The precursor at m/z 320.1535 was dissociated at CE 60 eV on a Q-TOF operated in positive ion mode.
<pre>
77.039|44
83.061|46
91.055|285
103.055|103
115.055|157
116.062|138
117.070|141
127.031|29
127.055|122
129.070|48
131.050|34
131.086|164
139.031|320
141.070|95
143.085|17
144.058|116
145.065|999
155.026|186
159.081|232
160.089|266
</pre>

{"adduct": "[M+H]+", "formula": "C17H22ClN3O", "rdbe": "8", "name": "9-chloro-7-methyl-N-[2-(4-methyl-1H-pyrazol-1-yl)ethyl]-2,3,4,5-tetrahydro-1-benzoxepin-5-amine", "smiles": "Cc1cc(Cl)c2c(c1)C(NCCn1cc(C)cn1)CCCO2"}
